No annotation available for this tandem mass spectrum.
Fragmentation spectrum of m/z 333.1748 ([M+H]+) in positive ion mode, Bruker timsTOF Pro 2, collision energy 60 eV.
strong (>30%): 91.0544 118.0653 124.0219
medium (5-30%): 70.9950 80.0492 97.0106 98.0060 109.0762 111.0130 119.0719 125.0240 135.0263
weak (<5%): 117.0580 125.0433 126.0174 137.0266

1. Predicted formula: C17H24N4OS
2. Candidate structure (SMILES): CCn1ccnc1C1OCCC1NCc1cnc(C2CCC2)s1
